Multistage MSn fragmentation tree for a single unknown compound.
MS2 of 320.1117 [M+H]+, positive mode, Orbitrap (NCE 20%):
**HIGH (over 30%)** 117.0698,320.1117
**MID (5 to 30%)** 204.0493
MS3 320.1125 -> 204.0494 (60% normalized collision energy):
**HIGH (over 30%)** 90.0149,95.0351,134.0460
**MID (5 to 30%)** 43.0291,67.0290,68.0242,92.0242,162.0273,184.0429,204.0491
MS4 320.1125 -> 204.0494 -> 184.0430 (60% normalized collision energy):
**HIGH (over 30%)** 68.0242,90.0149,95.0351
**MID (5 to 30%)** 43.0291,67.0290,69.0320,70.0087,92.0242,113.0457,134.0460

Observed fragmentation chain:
C15H13F3N5+ -(C9H8)-> C6H5F3N5+ -(FH)-> C6H4F2N5+
{"formula": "C15H12F3N5", "smiles": "FC(F)(F)c1cc(NCC2Cc3ccccc32)n2ncnc2n1"}
